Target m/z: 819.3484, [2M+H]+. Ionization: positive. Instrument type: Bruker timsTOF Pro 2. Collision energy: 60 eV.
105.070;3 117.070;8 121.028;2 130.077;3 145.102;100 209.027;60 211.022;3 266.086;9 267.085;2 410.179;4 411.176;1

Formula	C24H27NO3S
Fragments	410.179 C24H28NO3S+; 266.086 C13H16NO3S+; 209.027 C10H9O3S+; 145.102 C11H13+; 117.070 C9H9+
Name	4-(cyclopropanesulfonyl)-N-cyclopropyl-N-[3-(2-methylphenyl)cyclobutyl]benzamide
Smiles	Cc1ccccc1C1CC(N(C(=O)c2ccc(S(=O)(=O)C3CC3)cc2)C2CC2)C1
